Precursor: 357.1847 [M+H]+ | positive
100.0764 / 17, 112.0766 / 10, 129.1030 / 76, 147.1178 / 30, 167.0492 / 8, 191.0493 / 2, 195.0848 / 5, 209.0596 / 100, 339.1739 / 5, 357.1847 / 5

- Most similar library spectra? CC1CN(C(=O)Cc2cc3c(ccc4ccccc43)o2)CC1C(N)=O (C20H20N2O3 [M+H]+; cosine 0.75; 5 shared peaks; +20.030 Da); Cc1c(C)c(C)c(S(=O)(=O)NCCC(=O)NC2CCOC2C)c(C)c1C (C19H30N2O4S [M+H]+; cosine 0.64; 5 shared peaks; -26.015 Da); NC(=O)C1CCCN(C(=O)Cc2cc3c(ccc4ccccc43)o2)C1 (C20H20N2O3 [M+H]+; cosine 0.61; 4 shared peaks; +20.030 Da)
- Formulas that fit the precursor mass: C15H22F2N6O2 (+0.5 ppm), C17H28N2O4S (+1.2 ppm), C18H24N6S (-2.5 ppm), C10H23ClF2N10 (+2.9 ppm), C15H33O5PS (-3.4 ppm); 56 CHNOPSFCl formulas within 10 ppm
- Which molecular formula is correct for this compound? C17H28N2O4S
- Write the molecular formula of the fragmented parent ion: C17H29N2O4S+
- SMILES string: Cc1c(C)c(C)c(S(=O)(=O)NCCC(=O)NCCCO)c(C)c1C
- Instrument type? Bruker timsTOF Pro 2
- Energy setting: 20 eV
- Collision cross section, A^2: 188.6
